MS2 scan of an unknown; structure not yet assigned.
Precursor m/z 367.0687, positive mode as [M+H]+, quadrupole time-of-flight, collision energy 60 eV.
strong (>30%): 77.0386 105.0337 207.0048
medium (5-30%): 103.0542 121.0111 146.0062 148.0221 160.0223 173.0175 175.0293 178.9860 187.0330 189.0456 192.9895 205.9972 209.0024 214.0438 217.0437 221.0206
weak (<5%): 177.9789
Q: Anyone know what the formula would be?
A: C18H14N4OS2
Q: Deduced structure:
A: c1ccc(-c2nnc(CSc3ncnc4sc5c(c34)CCC5)o2)cc1
